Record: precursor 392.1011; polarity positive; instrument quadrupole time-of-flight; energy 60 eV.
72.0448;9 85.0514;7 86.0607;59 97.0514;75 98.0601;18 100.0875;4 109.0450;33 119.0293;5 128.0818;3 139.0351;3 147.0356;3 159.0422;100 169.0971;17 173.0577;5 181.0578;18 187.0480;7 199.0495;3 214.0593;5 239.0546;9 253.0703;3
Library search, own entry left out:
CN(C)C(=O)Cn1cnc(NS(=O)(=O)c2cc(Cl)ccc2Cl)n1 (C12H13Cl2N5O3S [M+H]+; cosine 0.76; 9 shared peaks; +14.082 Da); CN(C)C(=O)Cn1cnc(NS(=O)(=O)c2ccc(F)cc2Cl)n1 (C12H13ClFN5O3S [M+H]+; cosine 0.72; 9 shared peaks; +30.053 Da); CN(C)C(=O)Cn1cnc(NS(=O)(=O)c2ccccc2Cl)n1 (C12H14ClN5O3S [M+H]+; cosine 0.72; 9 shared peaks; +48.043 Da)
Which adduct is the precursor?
[M+H]+
Neutral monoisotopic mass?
391.0926
Formula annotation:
C14H16F3N5O3S
Proposed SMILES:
Cc1cc(C(F)(F)F)ccc1S(=O)(=O)Nc1ncn(CC(=O)N(C)C)n1
Name:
N,N-dimethyl-2-{3-[2-methyl-4-(trifluoromethyl)benzenesulfonamido]-1H-1,2,4-triazol-1-yl}acetamide
